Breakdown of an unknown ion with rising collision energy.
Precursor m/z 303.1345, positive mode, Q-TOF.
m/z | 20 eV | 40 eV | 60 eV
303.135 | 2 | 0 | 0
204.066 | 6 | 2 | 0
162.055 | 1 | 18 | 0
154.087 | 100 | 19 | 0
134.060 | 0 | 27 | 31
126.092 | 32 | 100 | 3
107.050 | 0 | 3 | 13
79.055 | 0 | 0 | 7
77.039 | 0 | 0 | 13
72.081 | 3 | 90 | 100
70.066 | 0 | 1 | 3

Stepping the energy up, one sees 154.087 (C8H12NO2+) lose its lead to 72.081 (C4H10N+).
Precursor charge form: [M+H-CH3OH]+. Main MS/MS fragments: 162.055 C9H8NO2+; 154.087 C8H12NO2+; 134.060 C8H8NO+; 126.092 C7H12NO+; 107.050 C7H7O+; 77.039 C6H5+; 72.081 C4H10N+. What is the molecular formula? C17H22N2O5. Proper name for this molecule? methyl 2-methyl-2-[N-methyl-3-(3-oxo-3,4-dihydro-2H-1,4-benzoxazin-4-yl)propanamido]propanoate. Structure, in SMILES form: O1CC(=O)N(CCC(=O)N(C)C(C)(C)C(=O)OC)c2ccccc21.
